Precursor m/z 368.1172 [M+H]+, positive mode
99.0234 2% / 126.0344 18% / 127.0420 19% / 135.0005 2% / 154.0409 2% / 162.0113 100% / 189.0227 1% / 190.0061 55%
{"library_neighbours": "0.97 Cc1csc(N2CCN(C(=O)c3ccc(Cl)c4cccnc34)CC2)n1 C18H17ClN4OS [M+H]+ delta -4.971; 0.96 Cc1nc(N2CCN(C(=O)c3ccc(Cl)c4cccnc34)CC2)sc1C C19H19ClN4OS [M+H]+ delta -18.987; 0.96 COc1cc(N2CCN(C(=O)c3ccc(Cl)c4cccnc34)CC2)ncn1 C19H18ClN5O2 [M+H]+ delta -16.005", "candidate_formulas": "C10H21N7O4S2 (+0.8 ppm), C19H23Cl2NO2 (-1.8 ppm), C20H18ClN3O2 (+3.2 ppm), C10H18FN7O5S (+6.8 ppm), C11H17F3N7O2P (-9.3 ppm); 108 CHNOPSFCl formulas within 10 ppm", "formula": "C20H18ClN3O2", "smiles": "O=C(c1ccc(Cl)c2cccnc12)N1CCN(c2ccccc2O)CC1", "name": "2-[4-(5-chloroquinoline-8-carbonyl)piperazin-1-yl]phenol", "instrument": "Bruker timsTOF Pro 2", "collision_energy": "60 eV"}
